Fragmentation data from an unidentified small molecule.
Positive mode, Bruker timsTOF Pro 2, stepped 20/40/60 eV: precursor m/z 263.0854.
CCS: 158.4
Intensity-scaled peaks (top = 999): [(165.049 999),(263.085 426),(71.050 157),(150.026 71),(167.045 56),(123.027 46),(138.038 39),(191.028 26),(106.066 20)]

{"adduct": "[M+H]+", "neutral_mass": "262.0776", "precursor_ion": "C13H15N2O2S+", "fragments": "165.049 C8H9N2S+; 150.026 C7H6N2S+; 71.050 C4H7O+", "formula": "C13H14N2O2S", "rdbe": "8", "groups": "amide, benzene ring, thiazole", "smiles": "Cc1ccc2nc(NC(=O)C3CCCO3)sc2c1", "name": "N-(6-methyl-1,3-benzothiazol-2-yl)oxolane-2-carboxamide"}
